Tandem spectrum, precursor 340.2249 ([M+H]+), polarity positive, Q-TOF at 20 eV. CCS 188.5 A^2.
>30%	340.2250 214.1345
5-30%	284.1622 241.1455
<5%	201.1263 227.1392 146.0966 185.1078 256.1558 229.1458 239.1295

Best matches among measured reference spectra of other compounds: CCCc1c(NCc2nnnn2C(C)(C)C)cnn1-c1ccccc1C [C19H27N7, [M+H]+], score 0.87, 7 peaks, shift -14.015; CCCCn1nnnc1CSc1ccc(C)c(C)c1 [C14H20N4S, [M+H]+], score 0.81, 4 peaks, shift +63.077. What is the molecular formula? C18H25N7. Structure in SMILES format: Cc1ccc(C)c(-n2ncc(NCc3nnnn3C(C)(C)C)c2C)c1.
